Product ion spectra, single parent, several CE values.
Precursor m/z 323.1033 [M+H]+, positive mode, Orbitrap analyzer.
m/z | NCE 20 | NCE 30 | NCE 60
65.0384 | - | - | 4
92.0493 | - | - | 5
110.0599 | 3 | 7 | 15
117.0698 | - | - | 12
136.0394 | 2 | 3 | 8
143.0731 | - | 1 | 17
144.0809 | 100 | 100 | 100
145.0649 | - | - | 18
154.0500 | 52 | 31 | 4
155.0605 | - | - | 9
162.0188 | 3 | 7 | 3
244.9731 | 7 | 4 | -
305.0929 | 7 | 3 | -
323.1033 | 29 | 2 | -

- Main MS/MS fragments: 154.0500 C7H8NO3+, 144.0809 C10H10N+, 143.0731 C10H9N+, 110.0599 C6H8NO+
- Molecular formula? C18H14N2O4
- Candidate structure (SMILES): O=C(Nc1cc(O)cc(C(=O)O)c1)Nc1ccc2ccccc2c1
- Molecule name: FzM1.8
